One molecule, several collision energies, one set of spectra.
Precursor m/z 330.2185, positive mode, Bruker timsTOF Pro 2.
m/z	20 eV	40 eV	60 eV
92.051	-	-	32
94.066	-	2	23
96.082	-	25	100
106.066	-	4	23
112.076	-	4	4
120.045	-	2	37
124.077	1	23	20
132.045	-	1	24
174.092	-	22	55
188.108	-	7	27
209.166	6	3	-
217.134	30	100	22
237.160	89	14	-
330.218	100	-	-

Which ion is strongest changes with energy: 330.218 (C19H28N3O2+) at the low end, 96.082 (C6H10N+) at the high end.
Question: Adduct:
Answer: [M+H]+
Question: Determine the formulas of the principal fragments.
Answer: 237.160 C13H21N2O2+, 217.134 C13H17N2O+, 188.108 C12H14NO+, 174.092 C11H12NO+, 132.045 C8H6NO+, 124.077 C7H10NO+, 120.045 C7H6NO+, 106.066 C7H8N+
Question: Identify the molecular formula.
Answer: C19H27N3O2
Question: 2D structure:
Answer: C(=O)(CN1CCC(C(=O)Nc2ccccc2)CC1)NC1CCCC1
Question: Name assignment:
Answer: 1-[(cyclopentylcarbamoyl)methyl]-N-phenylpiperidine-4-carboxamide
